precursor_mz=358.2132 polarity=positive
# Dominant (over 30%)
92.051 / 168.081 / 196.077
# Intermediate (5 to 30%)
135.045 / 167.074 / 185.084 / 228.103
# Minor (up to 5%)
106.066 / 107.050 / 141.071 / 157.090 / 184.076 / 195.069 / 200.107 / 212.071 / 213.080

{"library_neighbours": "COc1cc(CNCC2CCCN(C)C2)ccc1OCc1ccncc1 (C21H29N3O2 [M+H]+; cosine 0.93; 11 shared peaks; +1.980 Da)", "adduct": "[M+H]+", "formula": "C20H27N3O3", "rdbe": "9", "smiles": "COc1cc(CNCC2CN(C)CCO2)ccc1OCc1ccncc1", "instrument": "Bruker timsTOF Pro 2", "collision_energy": "40 eV", "ccs": "176.3"}
